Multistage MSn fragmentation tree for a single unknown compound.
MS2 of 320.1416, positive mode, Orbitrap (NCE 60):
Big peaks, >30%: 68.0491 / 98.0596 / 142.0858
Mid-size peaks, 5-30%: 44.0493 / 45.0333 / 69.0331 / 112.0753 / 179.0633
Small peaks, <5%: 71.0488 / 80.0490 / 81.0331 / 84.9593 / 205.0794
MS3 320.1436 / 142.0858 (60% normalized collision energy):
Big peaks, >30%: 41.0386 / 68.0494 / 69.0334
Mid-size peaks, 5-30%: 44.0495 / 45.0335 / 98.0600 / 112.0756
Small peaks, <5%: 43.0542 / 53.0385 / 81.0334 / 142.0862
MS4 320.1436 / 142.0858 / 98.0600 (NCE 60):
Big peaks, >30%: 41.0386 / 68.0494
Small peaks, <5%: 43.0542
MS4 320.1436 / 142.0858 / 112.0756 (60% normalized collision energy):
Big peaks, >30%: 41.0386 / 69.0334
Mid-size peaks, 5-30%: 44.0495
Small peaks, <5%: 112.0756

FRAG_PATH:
C16H22N3O2S+, minus C9H10N2S gives C7H12NO2+, minus C2H4O gives C5H8NO+
C16H22N3O2S+, minus C9H10N2S gives C7H12NO2+, minus CH2O gives C6H10NO+
Ion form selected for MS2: [M+H]+
Empirical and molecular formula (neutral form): C16H21N3O2S
Predicted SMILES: Cc1nn(CCNC(=O)C2CCOC2)c(C)c1-c1cccs1
